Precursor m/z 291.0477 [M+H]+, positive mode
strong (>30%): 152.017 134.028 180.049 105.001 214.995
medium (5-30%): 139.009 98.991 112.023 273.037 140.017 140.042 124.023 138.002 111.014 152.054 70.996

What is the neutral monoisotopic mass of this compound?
290.0395
Candidate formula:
C10H14N2O4S2
What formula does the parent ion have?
C10H15N2O4S2+
Annotated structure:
Cc1sc(CCNS(=O)(=O)C2CC2)nc1C(=O)O
Instrument:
Bruker timsTOF Pro 2
Collision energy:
40 eV
